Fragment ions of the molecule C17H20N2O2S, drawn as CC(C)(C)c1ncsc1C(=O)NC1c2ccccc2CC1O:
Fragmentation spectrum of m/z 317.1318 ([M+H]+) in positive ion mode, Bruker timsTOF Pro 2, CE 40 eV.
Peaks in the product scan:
86.007, 65 <C3H4NS+> / 112.022, 24 / 126.038, 88 <C6H8NS+> / 127.046, 306 <C6H9NS+> / 129.012, 55 <C4H5N2OS+> / 133.066, 54 <C9H9O+> / 142.069, 814 <C7H12NS+> / 152.018, 27 <C7H6NOS+> / 158.061, 43 <C10H8NO+> / 170.052, 28 <C7H10N2OS+> / 185.075, 999 <C8H13N2OS+> / 317.133, 88 <C17H21N2O2S+>
